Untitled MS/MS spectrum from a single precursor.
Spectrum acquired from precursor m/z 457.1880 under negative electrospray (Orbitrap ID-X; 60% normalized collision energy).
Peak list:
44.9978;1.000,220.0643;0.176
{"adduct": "[M+HCOO]-", "formula": "C25H24N4O2", "groups": "amide, benzene ring, pyridine", "name": "4-[4-(2-METHYLPROPYL)-3-OXO-3,4-DIHYDROQUINOXALIN-2-YL]-N-[(PYRIDIN-4-YL)METHYL]BENZAMIDE", "smiles": "CC(C)Cn1c(=O)c(-c2ccc(C(=O)NCc3ccncc3)cc2)nc2ccccc21"}
